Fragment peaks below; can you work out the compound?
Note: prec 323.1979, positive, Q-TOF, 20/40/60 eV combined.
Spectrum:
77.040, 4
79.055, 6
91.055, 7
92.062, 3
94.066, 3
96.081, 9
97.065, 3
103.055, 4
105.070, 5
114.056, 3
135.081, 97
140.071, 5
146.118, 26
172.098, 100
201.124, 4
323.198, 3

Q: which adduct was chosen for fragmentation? [M+H]+
Neutral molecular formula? C17H26N2O4
Substructure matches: alcohol; methoxy; urea; benzene ring; pyrrolidine
Write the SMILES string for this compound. COc1ccc(CNC(=O)N2CC(OC)CC2(C)CO)c(C)c1
Common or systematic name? 2-(hydroxymethyl)-4-methoxy-N-[(4-methoxy-2-methylphenyl)methyl]-2-methylpyrrolidine-1-carboxamide
